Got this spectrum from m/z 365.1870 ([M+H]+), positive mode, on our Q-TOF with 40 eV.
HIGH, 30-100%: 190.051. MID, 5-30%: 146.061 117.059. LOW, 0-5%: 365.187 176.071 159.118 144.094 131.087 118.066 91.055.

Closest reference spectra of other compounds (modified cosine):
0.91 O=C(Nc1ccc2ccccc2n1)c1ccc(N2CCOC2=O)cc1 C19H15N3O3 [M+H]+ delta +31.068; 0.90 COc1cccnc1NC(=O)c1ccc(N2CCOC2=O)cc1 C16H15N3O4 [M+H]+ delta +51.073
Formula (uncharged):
C22H24N2O3
Best-matching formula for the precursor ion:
C22H25N2O3+
Can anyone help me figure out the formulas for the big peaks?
190.051 C10H8NO3+; 159.118 C12H15+; 146.061 C9H8NO+; 118.066 C8H8N+; 117.059 C8H7N+; 91.055 C7H7+
What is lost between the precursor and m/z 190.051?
C12H17N
Peaks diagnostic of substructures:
91.055 = benzyl/tropylium
Give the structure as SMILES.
Cc1cc(C)cc(C2CCN(C(=O)c3ccc(N4CCOC4=O)cc3)C2)c1
Name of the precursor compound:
3-{4-[3-(3,5-dimethylphenyl)pyrrolidine-1-carbonyl]phenyl}-1,3-oxazolidin-2-one
